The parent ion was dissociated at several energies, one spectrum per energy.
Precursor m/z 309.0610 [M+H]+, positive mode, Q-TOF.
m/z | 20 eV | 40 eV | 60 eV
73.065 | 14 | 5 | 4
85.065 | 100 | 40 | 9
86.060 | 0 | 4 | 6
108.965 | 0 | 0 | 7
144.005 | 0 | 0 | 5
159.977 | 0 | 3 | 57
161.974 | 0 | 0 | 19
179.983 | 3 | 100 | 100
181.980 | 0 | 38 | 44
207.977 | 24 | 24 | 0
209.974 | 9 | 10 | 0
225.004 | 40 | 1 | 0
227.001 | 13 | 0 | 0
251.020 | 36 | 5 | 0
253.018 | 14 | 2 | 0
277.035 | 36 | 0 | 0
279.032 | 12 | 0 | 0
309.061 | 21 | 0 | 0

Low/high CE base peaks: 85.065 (C5H9O+) / 179.983 (C6H2ClF3N+).
FORMULA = C12H12ClF3N2O2
SMILES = COC1(C)CC1NC(=O)c1ncc(C(F)(F)F)cc1Cl
